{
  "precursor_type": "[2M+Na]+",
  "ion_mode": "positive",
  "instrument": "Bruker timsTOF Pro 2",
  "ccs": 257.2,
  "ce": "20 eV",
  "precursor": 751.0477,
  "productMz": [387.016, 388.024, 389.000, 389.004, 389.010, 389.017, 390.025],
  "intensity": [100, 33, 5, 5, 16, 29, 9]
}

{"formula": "C16H13ClN2O4S"}
